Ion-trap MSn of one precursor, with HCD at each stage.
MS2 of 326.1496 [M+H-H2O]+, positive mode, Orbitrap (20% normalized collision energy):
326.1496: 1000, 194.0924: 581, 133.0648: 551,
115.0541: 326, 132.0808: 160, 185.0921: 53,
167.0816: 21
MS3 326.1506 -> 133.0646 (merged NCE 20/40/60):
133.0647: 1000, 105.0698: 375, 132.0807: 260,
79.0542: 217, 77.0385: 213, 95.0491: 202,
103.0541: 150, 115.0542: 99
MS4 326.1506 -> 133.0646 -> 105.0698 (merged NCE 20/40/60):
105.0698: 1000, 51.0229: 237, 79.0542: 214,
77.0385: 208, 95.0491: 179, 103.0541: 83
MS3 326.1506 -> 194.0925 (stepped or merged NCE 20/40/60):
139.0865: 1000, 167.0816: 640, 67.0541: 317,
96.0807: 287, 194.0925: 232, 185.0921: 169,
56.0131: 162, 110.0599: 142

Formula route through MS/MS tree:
C18H20N3O3+ -(C9H11N3O2)-> C9H9O+ -(CO)-> C8H9+
C18H20N3O3+ -(C9H8O)-> C9H12N3O2+
Q: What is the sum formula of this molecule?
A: C18H21N3O4
Q: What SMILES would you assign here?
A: O=C(CN1C(=O)NC2(CCCC2)C1=O)NC1c2ccccc2CC1O
